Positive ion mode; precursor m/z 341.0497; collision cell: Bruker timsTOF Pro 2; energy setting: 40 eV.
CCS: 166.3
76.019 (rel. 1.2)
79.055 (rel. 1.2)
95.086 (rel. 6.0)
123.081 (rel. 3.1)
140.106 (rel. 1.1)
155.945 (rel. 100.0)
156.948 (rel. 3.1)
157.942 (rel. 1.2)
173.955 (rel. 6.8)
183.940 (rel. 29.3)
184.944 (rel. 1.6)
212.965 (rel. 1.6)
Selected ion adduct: [M+H]+. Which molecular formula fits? C14H17BrN2O3. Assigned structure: O=C(O)CCC1CCCCN1C(=O)c1ccc(Br)cn1.
